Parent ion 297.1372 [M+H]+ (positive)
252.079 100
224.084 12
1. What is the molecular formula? C15H21ClN2O2
2. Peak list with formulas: 252.079 C13H15ClNO2+, 224.084 C12H15ClNO+
3. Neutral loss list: C2H7N (dimethylamine or ethylamine) to 252.079
4. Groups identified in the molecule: amide, benzene ring, aryl chloride
5. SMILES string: CN(C)C(=O)CC(CC(=O)N(C)C)c1ccc(Cl)cc1
6. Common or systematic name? 3-(4-chlorophenyl)-N,N,N',N'-tetramethylpentanediamide
7. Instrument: Bruker timsTOF Pro 2
8. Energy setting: 20 eV
9. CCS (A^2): 166.5
